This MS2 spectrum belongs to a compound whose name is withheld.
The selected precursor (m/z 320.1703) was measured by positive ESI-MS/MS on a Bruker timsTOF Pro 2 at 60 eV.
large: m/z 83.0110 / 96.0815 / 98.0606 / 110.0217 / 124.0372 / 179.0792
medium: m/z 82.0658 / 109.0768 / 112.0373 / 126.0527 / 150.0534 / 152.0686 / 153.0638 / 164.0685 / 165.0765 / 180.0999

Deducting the [M+H]+ adduct from the precursor gives 320.1703 - 1.0073 = 319.1630 Da.
Formula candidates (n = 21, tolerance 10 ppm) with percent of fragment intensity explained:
C15H29NO2S2 -3.0 ppm, 94%
C13H20F3N5O +3.2 ppm, 100%
C15H21N5O3 -4.4 ppm, 100%
C12H22FN5O4 -8.0 ppm, 94%
Coverage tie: C13H20F3N5O and C15H21N5O3. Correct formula C13H20F3N5O, mass error +3.2 ppm, RDBE 5.
Annotated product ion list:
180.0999 C8H13F3N+, loss of C5H8N4O
179.0792 C7H10F3N2+, loss of C6H11N3O
165.0765 C7H9N4O+, loss of C6H12F3N
164.0685 C7H9F3N+, loss of C6H12N4O
124.0372 C4H5F3N+, loss of C9H16N4O
110.0217 C3H3F3N+, loss of C10H18N4O
98.0606 C5H8NO+, loss of C8H13F3N4
96.0815 C6H10N+, loss of C7H11F3N4O
83.0110 C2H2F3+, loss of C11H19N5O
It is 1-[2,2-dimethyl-4-(2,2,2-trifluoroethyl)piperazin-1-yl]-3-(1H-1,2,3-triazol-1-yl)propan-1-one, C13H20F3N5O; SMILES string C(N1CCN(C(=O)CCn2ccnn2)C(C)(C)C1)C(F)(F)F.
